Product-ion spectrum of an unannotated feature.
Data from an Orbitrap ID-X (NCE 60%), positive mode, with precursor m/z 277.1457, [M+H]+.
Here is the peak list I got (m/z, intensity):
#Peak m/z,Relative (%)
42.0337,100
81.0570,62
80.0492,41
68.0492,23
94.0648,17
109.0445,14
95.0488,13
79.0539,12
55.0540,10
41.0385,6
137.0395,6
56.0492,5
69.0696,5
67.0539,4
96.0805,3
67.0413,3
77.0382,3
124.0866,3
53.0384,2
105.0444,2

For [M+H]+ the neutral molecule weighs 277.1457 - 1.0073 = 276.1384.
Tolerance 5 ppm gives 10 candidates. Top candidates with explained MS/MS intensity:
C14H17FN4O -0.8 ppm, 100%
C7H14F2N10 +4.8 ppm, 94%
C11H18F2N4O2 -4.9 ppm, 98%
C14H17FN4O accounts for the largest share of fragment intensity and is selected (-0.8 ppm, RDBE 8).
Explained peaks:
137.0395 C8H6FO+, loss of C6H12N4
109.0445 C7H6F+, loss of C7H12N4O; fluorobenzyl
77.0382 C6H5+, loss of C8H13FN4O; phenyl
68.0492 C4H6N+, loss of C10H12FN3O
67.0413 C4H5N+, loss of C10H13FN3O
56.0492 C3H6N+, loss of C11H12FN3O
41.0385 C3H5+, loss of C11H13FN4O
Product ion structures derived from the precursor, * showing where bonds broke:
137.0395 *C(=O)c1cc(F)ccc1C
109.0445 *c1cc(F)ccc1C
56.0492 *NC(*)(C)C
The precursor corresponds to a C14H17FN4O species with structure Cc1ccc(F)cc1C(=O)NC(C)(C)c1cn(C)nn1.
